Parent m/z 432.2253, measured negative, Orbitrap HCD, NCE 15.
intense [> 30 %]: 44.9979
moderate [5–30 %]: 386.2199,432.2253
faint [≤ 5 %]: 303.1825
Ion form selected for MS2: [M+HCOO]-. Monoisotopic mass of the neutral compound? 387.2270. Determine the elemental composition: C20H29N5O3. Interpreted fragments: 386.2199 C20H28N5O3-; 303.1825 C16H23N4O2-. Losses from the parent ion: CH2O2 (formic acid from the adduct) to 386.2199. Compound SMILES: Cn1cncc1C1C(C(=O)N2CCCC(CC(N)=O)C2)CCC(=O)N1C1CC1.
